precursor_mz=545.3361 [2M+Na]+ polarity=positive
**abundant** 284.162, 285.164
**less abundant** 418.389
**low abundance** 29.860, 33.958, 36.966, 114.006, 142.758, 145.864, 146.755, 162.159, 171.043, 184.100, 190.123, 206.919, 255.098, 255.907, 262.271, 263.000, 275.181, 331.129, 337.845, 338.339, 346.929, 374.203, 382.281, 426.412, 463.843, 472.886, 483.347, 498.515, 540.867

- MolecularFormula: C16H23NO2
- Ion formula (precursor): C32H46N2NaO4+
- Translate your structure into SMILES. O=C(NC1CCCCC1)c1ccc(OC(C)C)cc1
- Which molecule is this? N-cyclohexyl-4-(propan-2-yloxy)benzamide
- Which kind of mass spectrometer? Bruker timsTOF Pro 2
- Collision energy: 60 eV
- Collision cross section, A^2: 259.3
